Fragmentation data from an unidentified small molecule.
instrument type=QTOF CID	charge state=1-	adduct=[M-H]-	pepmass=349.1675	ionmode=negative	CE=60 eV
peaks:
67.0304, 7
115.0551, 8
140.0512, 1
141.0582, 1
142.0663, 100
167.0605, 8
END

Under [M-H]-, neutral M equals 349.1675 + 1.0073 = 350.1748 Da.
Elemental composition C20H22N4O2 (+1.4 ppm, RDBE 12), picked from 47 formulas within 10 ppm.
Explaining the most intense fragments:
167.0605 C11H7N2-, loss of C9H14N2O2
142.0663 C10H8N-, loss of C10H13N3O2
67.0304 C3H3N2-, loss of C17H18N2O2
Fragmentation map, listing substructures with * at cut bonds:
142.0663 *c1[nH]ccc1-c1ccccc1
67.0304 *n1ccnc1
Top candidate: rac-N-[(1R,2R)-2-hydroxy-4-[(1H-imidazol-1-yl)methyl]cyclopentyl]-3-phenyl-1H-pyrrole-2-carboxamide, C20H22N4O2, SMILES O=C(NC1CC(Cn2ccnc2)CC1O)c1[nH]ccc1-c1ccccc1
